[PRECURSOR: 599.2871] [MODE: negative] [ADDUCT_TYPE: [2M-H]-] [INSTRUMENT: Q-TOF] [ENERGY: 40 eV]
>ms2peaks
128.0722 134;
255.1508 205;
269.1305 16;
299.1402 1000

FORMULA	C17H20N2O3
GROUPS	carboxylic acid; amide; benzene ring; indole; pyrrolidine
SMILES	OC(=O)C1(C)CCN(C(=O)Cn2cc(C)c3ccccc32)C1
